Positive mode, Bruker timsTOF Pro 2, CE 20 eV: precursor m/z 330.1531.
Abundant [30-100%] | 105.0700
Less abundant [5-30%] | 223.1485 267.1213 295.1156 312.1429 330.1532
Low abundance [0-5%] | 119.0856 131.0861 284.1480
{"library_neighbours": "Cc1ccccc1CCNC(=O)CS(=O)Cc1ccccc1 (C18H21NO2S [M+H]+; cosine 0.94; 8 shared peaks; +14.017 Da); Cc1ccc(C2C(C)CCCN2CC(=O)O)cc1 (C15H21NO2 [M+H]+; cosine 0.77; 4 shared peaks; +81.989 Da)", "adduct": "[M+H]+", "neutral_mass": "329.1449", "formula": "C19H23NO2S", "fragments": "312.1429 C19H22NOS+; 105.0700 C8H9+", "neutral_losses": "H2O (water) to 312.1429", "smiles": "Cc1cccc(CS(=O)CC(=O)NCCc2ccccc2C)c1"}
